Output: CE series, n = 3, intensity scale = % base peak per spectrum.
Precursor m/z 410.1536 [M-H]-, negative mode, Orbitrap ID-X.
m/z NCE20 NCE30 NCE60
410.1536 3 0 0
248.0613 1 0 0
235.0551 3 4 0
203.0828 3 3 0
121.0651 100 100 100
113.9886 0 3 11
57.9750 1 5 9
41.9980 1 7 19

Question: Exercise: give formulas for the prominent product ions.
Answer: 41.9980 CNO-
Question: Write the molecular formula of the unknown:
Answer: C22H25N3O3S
Question: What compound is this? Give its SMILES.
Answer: O(Cc1nnc(SCC(=O)Nc2c(C)cc(C)cc2C)o1)c1c(C)cccc1C
